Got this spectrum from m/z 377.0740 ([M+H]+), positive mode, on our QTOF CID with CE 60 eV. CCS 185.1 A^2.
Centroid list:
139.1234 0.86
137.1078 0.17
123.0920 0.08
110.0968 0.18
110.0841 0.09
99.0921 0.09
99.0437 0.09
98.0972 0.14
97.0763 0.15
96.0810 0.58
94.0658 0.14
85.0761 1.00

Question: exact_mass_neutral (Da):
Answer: 376.0660
Question: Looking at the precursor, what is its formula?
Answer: C15H19ClFN2O4S+
Question: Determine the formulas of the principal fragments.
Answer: 139.1234 C8H15N2+; 96.0810 C6H10N+; 85.0761 C4H9N2+
Question: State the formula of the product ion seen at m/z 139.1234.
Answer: C8H15N2+
Question: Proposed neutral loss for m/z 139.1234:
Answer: C7H4ClFO4S
Question: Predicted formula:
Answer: C15H18ClFN2O4S
Question: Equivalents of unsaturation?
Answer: 7
Question: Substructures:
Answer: carboxylic acid, tertiary amine, sulfonamide, benzene ring, piperazine, aryl fluoride, aryl chloride
Question: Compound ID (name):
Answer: 2-[4-(3-chloro-4-fluorobenzenesulfonyl)piperazin-1-yl]-2-cyclopropylacetic acid
Question: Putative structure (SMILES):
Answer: O=C(O)C(C1CC1)N1CCN(S(=O)(=O)c2ccc(F)c(Cl)c2)CC1
